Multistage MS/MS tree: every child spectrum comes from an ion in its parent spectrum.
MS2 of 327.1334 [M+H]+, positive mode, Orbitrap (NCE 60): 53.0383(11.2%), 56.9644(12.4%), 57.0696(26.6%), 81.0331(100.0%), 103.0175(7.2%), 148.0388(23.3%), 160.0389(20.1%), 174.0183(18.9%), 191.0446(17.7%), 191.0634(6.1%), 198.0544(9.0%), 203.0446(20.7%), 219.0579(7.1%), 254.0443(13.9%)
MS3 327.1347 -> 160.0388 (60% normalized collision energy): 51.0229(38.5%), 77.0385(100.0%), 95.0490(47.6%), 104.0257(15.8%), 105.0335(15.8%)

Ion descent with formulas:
C18H19N2O4+ -(C9H13NO2)-> C9H6NO2+
- Which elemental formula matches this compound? C18H18N2O4
- Any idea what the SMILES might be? CC(C)CNC(=O)c1ccc2c(c1)C(=O)N(Cc1ccco1)C2=O
- Identify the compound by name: 2-(2-furylmethyl)-N-isobutyl-1,3-dioxo-5-isoindolinecarboxamide
